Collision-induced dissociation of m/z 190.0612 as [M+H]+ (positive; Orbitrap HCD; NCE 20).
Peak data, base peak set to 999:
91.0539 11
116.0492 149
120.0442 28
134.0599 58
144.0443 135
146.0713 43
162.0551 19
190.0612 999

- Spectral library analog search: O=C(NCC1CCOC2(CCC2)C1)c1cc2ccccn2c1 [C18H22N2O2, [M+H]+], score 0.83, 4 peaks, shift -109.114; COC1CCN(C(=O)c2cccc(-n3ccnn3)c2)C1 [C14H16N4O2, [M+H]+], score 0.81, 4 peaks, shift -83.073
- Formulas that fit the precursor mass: C9H7N3O2 (+0.5 ppm), C6H11ClF3N (+3.8 ppm), C4H10F3N3S (-4.4 ppm)
- MolecularFormula: C9H7N3O2
- Resolved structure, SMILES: O=C(O)c1ccccc1-n1ccnn1
- Molecule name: 2-(1H-1,2,3-TRIAZOL-1-YL)BENZOIC ACID
